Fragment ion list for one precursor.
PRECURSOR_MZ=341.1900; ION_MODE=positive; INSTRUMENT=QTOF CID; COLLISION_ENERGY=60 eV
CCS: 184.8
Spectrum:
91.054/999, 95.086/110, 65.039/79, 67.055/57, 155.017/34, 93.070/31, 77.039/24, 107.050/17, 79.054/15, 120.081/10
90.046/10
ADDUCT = [M+H]+
NEUTRAL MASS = 340.1821
PRECURSOR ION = C17H29N2O3S+
FRAGMENTS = 155.017 C7H7O2S+, 95.086 C7H11+, 91.054 C7H7+, 67.055 C5H7+, 65.039 C5H5+
DIAGNOSTIC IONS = 91.054 = benzyl/tropylium, 77.039 = phenyl
FORMULA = C17H28N2O3S
RDBE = 5
GROUPS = alcohol; tertiary amine; sulfonamide; benzene ring
SMILES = CN(Cc1cccc(S(=O)(=O)N(C)C)c1)C1(CO)CCCCC1
